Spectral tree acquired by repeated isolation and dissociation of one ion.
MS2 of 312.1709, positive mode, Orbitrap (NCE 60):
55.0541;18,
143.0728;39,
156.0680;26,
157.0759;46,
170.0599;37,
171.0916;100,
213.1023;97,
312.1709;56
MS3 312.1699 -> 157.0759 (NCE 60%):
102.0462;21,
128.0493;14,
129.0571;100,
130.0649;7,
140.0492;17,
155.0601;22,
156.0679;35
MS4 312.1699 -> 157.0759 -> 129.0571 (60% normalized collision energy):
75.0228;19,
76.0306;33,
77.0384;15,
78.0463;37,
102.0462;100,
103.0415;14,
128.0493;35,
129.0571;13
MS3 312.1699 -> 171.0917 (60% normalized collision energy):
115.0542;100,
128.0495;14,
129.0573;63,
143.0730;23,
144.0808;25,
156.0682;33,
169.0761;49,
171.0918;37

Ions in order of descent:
C18H22N3O2+ -(C8H13NO2)-> C10H9N2+ -(CH2N)-> C9H7N+
C18H22N3O2+ -(C7H11NO2)-> C11H11N2+
- Adduct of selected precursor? [M+H]+
- Give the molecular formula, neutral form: C18H21N3O2
- Best-matching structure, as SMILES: O=C(C1CN(c2ccnc3ccccc23)CCO1)N1CCCC1
